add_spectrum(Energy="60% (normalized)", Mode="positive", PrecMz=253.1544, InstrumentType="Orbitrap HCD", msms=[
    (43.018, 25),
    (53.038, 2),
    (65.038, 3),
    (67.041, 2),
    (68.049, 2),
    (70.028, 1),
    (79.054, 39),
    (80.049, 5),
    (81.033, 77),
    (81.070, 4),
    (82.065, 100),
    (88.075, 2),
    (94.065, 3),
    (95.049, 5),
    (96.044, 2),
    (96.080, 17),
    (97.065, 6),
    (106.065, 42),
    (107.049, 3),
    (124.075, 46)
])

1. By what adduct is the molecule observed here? [M+H]+
2. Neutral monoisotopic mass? 252.1474
3. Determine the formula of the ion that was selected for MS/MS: C13H21N2O3+
4. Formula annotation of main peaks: 124.075 C7H10NO+; 106.065 C7H8N+; 97.065 C6H9O+; 96.080 C6H10N+; 82.065 C5H8N+; 81.033 C5H5O+; 79.054 C6H7+; 43.018 C2H3O+
5. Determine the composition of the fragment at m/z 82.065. C5H8N+
6. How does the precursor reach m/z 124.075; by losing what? C6H11NO2
7. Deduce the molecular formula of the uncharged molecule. C13H20N2O3
8. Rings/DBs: 5
9. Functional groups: amide, tertiary amine, morpholine, furan
10. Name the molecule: N-[2-(5-methylfuran-2-yl)-2-(morpholin-4-yl)ethyl]acetamide
11. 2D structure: CC(=O)NCC(c1ccc(C)o1)N1CCOCC1
